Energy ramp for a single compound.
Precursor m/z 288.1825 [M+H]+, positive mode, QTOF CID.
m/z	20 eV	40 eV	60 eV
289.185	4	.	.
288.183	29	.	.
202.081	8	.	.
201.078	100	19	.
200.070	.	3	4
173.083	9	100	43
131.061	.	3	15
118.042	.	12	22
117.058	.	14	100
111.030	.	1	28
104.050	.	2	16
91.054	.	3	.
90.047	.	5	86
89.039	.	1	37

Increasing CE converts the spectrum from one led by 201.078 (C10H9N4O+) to one led by 117.058 (C8H7N+).
FRAGMENTS: 201.078 C10H9N4O+, 173.083 C9H9N4+, 117.058 C8H7N+, 111.030 C3H3N4O+, 104.050 C7H6N+, 90.047 C7H6+, 89.039 C7H5+
FORMULA: C15H21N5O
SMILES: CCN(Cc1ccc(C(=O)Nc2nnc[nH]2)cc1)C(C)C
